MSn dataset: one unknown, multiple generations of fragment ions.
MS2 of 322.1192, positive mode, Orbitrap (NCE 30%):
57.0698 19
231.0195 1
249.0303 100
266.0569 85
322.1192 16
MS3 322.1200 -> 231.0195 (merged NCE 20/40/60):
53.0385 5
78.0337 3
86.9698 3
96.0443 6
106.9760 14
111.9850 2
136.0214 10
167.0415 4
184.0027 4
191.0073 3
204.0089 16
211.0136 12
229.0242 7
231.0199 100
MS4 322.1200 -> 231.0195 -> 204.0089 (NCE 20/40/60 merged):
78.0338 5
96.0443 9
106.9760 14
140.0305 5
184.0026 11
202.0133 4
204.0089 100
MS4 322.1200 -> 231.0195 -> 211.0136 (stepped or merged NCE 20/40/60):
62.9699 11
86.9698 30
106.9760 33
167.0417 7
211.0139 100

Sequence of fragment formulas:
C13H19F3N3OS+ -(C4H13NO)-> C9H6F3N2S+ -(CHN)-> C8H5F3NS+
C13H19F3N3OS+ -(C4H13NO)-> C9H6F3N2S+ -(FH)-> C9H5F2N2S+
ADDUCT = [M+H]+
FORMULA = C13H18F3N3OS
SMILES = CC(C)(C)NC(=O)C1CCN(c2nc(C(F)(F)F)cs2)C1
